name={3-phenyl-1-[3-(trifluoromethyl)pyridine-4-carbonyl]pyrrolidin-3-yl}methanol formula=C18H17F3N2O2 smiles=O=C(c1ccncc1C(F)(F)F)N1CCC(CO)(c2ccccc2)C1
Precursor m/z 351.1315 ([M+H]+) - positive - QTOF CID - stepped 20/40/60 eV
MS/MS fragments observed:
dominant (> 30 %) | 148.037, 351.132
intermediate (5–30 %) | 91.055, 128.031, 146.097, 176.107
minor (≤ 5 %) | 128.063, 144.081, 145.089, 147.029, 156.026
CCS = 181.9
